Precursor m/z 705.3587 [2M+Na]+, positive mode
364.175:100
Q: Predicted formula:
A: C18H23N5O2
Q: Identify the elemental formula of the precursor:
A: C36H46N10NaO4+
Q: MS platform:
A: Bruker timsTOF Pro 2
Q: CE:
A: stepped 20/40/60 eV
Q: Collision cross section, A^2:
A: 264.2
